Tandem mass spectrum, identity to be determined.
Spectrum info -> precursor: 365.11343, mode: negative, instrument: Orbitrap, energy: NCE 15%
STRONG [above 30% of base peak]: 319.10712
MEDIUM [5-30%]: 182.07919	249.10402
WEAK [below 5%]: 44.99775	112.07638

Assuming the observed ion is [M+HCOO]-, M is 365.11343 - 44.9982 = 320.1152 Da.
30 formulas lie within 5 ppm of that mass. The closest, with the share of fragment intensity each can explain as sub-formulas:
C11H20N4O5S -0.7 ppm, 100%
C14H16F4N2O2 +1.4 ppm, 100%
C9H14F2N8O3 -1.5 ppm, 100%
The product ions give C14H16F4N2O2 and C11H20N4O5S the same support; formula: C14H16F4N2O2 (+1.4 ppm, RDBE 6).
Interpretation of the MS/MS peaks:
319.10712 C14H15F4N2O2-, loss of formic acid from the adduct (CH2O2)
249.10402 C13H14FN2O2-, loss of C2H3F3O2
112.07638 C6H10NO-, loss of C9H7F4NO3
Product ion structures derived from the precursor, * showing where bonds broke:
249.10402 *C(O)C1CCN(C(=O)Nc2cccc(F)c2)CC1
All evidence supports C14H16F4N2O2 with the connectivity O=C(Nc1cccc(F)c1)N1CCC(C(O)C(F)(F)F)CC1.
